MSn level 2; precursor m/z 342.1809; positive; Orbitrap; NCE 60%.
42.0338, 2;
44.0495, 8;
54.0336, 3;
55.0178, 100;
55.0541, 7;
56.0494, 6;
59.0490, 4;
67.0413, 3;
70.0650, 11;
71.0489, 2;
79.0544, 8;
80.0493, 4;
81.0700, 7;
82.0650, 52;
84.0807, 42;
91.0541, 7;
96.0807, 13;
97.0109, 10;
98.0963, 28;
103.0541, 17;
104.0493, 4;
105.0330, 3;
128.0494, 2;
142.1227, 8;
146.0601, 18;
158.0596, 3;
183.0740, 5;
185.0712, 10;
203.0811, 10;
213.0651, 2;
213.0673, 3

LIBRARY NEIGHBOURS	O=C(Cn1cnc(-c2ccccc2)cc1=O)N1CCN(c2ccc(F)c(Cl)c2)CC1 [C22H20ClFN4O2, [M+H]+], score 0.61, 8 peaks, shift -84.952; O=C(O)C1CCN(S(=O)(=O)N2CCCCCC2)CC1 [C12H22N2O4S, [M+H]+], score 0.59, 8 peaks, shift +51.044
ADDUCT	[M+H]+
FORMULA	C19H23N3O3
SMILES	CCOC1CCCN(C(=O)Cn2cnc(-c3ccccc3)cc2=O)C1
